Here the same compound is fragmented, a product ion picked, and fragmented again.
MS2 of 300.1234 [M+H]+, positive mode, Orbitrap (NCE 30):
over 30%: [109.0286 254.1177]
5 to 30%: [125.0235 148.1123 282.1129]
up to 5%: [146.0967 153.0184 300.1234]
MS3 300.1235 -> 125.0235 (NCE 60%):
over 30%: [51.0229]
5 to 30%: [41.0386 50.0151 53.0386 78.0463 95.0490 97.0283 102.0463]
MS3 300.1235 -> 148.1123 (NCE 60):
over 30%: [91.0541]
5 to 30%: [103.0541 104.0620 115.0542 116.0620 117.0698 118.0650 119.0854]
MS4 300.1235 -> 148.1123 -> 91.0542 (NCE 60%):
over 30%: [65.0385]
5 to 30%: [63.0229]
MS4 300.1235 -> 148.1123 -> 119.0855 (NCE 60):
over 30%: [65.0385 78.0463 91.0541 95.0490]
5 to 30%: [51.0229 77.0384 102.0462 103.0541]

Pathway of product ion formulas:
C17H18NO4+ -(C11H13NO)-> C6H5O3+
C17H18NO4+ -(C7H4O4)-> C10H14N+ -(C3H7N)-> C7H7+
C17H18NO4+ -(C7H4O4)-> C10H14N+ -(CH3N)-> C9H11+
1. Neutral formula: C17H17NO4
2. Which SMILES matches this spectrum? c1ccc2c(c1)CCN(C(=O)c1ccoc1CC(=O)O)CC2
